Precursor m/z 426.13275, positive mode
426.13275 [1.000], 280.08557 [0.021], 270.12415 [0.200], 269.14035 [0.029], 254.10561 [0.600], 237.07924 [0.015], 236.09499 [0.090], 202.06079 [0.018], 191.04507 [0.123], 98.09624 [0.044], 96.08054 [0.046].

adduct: [M+H]+
neutral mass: 425.1255
formula: C21H20ClN5O3
precursor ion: C21H21ClN5O3+
groups: amide; benzene ring; pyridine; piperidine; aryl chloride
smiles: O=C(NCC1CCCN(C(=O)c2n[nH]c3ccccc3c2=O)C1)c1ccncc1Cl
instrument: Orbitrap ID-X
collision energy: NCE 20%
